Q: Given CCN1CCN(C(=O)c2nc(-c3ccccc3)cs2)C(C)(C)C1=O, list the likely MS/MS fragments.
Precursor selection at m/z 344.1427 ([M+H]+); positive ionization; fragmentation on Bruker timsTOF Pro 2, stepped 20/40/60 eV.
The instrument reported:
69.034 40
72.081 60
112.076 51
133.011 31
140.108 544
155.119 66
160.022 85
162.038 72
183.113 32
187.033 98
188.019 129
231.059 168
258.106 999
259.103 251
260.102 81
316.147 36
326.132 84
344.143 233
